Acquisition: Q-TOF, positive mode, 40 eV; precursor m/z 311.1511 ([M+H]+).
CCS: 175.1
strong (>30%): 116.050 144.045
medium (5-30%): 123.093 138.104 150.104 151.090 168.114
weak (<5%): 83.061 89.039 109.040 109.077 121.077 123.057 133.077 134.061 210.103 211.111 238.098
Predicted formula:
C17H18N4O2
Fragment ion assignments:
168.114 C8H14N3O+; 150.104 C8H12N3+; 144.045 C9H6NO+; 123.093 C7H11N2+; 116.050 C8H6N+
RDB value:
11
Can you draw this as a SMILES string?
Cn1ccnc1C1OCCC1NC(=O)c1cccc2cc[nH]c12
